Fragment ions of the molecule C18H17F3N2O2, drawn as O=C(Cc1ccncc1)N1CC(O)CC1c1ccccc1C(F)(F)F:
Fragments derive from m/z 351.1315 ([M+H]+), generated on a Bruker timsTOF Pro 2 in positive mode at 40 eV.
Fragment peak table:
86.024, 19 | 93.058, 21 | 120.045, 100 | 133.045, 21 | 153.051, 68 | 173.058, 55 | 177.051, 53 | 351.131, 20
CCS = 180.3
